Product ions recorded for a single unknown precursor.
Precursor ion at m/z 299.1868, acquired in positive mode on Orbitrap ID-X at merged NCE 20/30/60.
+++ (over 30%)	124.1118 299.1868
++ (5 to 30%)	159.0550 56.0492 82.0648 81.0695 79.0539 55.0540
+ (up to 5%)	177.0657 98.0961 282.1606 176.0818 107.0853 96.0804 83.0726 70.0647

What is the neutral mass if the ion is [M+H]+? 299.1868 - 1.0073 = 298.1795 Da.
The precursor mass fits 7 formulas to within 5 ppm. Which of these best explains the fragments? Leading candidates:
C9H24ClFN8 -0.4 ppm, 30%
C17H22N4O +0.5 ppm, 99%
C17H30S2 +2.1 ppm, 17%
C14H23FN4O2 -3.3 ppm, 86%
C12H22F4N4 +4.9 ppm, 78%
Formula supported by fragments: C17H22N4O, +0.5 ppm, RDBE 9.
The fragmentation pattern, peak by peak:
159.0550 C9H7N2O+, loss of C8H16N2
124.1118 C8H14N+, loss of C9H9N3O
82.0648 C5H8N+, loss of C12H15N3O
81.0695 C6H9+, loss of C11H14N4O
79.0539 C6H7+, loss of C11H16N4O
56.0492 C3H6N+, loss of C14H17N3O
55.0540 C4H7+, loss of C13H16N4O
Assigned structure Cn1nc(C(=O)NC2CC3CCCC(C2)N3)c2ccccc21; molecular formula C17H22N4O.
